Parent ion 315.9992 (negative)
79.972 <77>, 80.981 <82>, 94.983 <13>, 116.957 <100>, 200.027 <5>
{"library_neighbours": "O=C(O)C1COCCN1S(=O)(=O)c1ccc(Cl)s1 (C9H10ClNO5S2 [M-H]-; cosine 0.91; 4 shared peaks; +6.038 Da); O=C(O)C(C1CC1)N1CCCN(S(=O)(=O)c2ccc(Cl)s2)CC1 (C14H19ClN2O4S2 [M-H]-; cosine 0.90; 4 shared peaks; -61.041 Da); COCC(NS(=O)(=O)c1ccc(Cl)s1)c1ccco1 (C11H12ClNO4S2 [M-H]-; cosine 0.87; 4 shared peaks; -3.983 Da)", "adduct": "[M-H]-", "candidate_formulas": "C11H12ClN3O2S2 (+1.7 ppm), C16H6ClF2NO2 (+3.0 ppm), C9H9ClN5O4P (-5.0 ppm); 75 CHNOPSFCl formulas within 10 ppm", "formula": "C11H12ClN3O2S2", "fragments": "116.957 C4H2ClS-, 80.981 C4HS-, 79.972 C4S-", "groups": "sulfonamide; pyridine; thiophene; aryl chloride", "smiles": "CN(C)c1ccc(NS(=O)(=O)c2ccc(Cl)s2)cn1", "instrument": "Bruker timsTOF Pro 2", "collision_energy": "60 eV", "ccs": "168.9"}
